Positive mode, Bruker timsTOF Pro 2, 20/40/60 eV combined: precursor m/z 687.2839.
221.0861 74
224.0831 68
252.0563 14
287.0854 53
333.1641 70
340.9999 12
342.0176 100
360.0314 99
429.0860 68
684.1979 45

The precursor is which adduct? [2M+Na]+
Monoisotopic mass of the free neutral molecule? 332.1485
Which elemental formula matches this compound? C16H20N4O4
Which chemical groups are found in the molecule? amide, pyridine, morpholine
Which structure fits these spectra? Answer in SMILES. CCOc1ncccc1C(=O)N1CCOC(C)C1c1nc(C)no1
